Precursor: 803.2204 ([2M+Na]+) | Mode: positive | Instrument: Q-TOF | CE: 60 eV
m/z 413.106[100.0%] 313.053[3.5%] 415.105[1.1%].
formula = C18H19FN4O3S
